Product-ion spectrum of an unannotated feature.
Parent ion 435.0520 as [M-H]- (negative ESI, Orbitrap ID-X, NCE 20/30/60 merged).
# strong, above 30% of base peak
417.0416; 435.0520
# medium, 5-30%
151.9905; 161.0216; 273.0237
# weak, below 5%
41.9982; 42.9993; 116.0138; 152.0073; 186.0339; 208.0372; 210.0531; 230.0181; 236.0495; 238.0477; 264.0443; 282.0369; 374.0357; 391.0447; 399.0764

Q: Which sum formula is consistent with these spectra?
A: C19H13BClF3N2O4
Q: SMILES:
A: O=C(Nc1ccc(Cl)cc1B(O)O)c1ccc(Oc2ccc(C(F)(F)F)cc2)nc1
Q: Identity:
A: HSL-IN-1
